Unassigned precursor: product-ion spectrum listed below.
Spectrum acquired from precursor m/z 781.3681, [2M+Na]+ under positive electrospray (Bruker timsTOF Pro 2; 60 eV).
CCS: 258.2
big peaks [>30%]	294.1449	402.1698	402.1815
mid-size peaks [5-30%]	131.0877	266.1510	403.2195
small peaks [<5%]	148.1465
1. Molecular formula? C22H25N3O3
2. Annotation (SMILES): o1ccc(-c2noc(CCC(=O)N(CCC)C3CCc4ccccc4C3)n2)c1
